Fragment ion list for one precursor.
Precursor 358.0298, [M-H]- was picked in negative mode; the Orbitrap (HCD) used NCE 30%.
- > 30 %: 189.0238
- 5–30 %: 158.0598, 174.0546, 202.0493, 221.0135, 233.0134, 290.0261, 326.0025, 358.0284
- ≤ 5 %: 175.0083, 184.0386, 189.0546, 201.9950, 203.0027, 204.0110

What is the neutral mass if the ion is [M-H]-? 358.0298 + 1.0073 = 359.0371 Da.
Mass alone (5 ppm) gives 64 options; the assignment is C18H14ClNO3S, error -3.4 ppm, RDBE 12.
Given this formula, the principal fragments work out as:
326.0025 C17H9ClNO2S-, loss of methanol (CH4O)
290.0261 C17H8NO2S-, loss of CH5ClO
203.0027 C10H5NO2S-, loss of C8H8ClO
202.0493 C11H8NO3-, loss of C7H5ClS
174.0546 C10H8NO2-, loss of C8H5ClOS
158.0598 C10H8NO-, loss of C8H5ClO2S
Annotated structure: methyl 2-{[(2-chlorophenyl)methyl]sulfanyl}-4-oxo-1,4-dihydroquinoline-3-carboxylate (C18H14ClNO3S), COC(=O)C1C(=O)c2ccccc2N=C1SCc1ccccc1Cl
Because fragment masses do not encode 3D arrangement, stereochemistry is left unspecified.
